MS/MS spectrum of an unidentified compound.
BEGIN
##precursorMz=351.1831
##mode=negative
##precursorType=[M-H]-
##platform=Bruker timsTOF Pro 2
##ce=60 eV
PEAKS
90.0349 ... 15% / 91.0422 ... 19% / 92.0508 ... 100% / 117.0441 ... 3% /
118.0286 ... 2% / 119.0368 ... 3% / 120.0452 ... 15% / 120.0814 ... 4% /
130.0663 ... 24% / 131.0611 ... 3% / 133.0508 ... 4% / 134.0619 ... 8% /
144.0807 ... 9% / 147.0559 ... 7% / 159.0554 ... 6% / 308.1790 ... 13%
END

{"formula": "C20H24N4O2", "smiles": "Cc1cccc(N2CCN(C(=O)c3ccc(NC(N)=O)cc3)CC2)c1C"}
